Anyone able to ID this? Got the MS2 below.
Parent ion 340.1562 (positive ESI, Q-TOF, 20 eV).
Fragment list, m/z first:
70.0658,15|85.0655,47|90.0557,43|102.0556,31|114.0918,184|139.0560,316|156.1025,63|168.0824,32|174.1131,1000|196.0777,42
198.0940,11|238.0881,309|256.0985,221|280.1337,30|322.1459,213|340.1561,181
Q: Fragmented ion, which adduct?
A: [M+H]+
Q: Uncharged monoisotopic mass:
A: 339.1482
Q: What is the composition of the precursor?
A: C17H23FNO5+
Q: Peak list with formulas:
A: 322.1459 C17H21FNO4+, 256.0985 C12H15FNO4+, 238.0881 C12H13FNO3+, 174.1131 C8H16NO3+, 156.1025 C8H14NO2+, 139.0560 C8H8FO+, 114.0918 C6H12NO+, 85.0655 C5H9O+
Q: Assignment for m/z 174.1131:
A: C8H16NO3+
Q: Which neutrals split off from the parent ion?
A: H2O (water) to 322.1459
Q: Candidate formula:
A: C17H22FNO5
Q: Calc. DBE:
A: 7
Q: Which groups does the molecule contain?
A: carboxylic acid, amide, methoxy, benzene ring, aryl fluoride
Q: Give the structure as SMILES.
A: COc1ccc(CC(=O)N(CCC(=O)O)C2CCOCC2)cc1F
